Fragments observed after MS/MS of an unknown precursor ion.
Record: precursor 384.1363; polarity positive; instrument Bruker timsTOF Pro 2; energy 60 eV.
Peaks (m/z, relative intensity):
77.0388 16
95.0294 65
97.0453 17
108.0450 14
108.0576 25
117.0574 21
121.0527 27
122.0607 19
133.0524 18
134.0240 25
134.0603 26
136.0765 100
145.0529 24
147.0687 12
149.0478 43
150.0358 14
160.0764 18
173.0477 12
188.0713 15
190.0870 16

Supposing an [M+H]+ ion, M works out to 384.1363 - 1.0073 = 383.1290 Da.
Formula: C20H18FN3O4, +2.3 ppm, RDBE 13 (one of 120 candidates at 10 ppm).
Main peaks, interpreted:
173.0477 C10H7NO2+, loss of C10H12FN2O2
134.0603 C8H8NO+, loss of C12H11FN2O3
134.0240 C7H4NO2+, loss of C13H15FN2O2
133.0524 C8H7NO+, loss of C12H12FN2O3
121.0527 C7H7NO+, loss of C13H12FN2O3
117.0574 C8H7N+, loss of C12H12FN2O4
97.0453 C6H6F+, loss of C14H13N3O4
95.0294 C6H4F+, loss of C14H15N3O4
77.0388 C6H5+, loss of C14H14FN3O4; phenyl
Pieces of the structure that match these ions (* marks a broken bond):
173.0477 *Oc1ccc(N2CC(*)CC2=O)cc1
134.0603 *CN(*)c1ccc(OC)cc1
133.0524 *CN(*)c1ccc(OC)cc1
121.0527 *N(*)c1ccc(OC)cc1
The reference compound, c1cc(F)cc(OCc2noc(C3CC(=O)N(c4ccc(OC)cc4)C3)n2)c1, has the formula C20H18FN3O4.
The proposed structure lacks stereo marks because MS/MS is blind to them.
